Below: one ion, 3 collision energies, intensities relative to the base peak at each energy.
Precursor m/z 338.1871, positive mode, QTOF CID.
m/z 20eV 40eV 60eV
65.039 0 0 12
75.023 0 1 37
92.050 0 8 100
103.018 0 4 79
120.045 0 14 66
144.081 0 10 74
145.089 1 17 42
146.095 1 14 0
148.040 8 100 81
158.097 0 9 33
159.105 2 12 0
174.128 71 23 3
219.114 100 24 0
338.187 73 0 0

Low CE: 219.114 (C12H15N2O2+) most intense. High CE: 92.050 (C6H6N+) most intense.
Give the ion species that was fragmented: [M+H]+. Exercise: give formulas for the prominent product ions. 219.114 C12H15N2O2+, 174.128 C12H16N+, 159.105 C11H13N+, 158.097 C11H12N+, 148.040 C8H6NO2+, 146.095 C10H12N+, 145.089 C10H11N+, 144.081 C10H10N+. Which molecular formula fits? C20H23N3O2. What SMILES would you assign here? CCC1CN(C)c2ccccc2CN1C(=O)c1cccc(C(N)=O)c1.
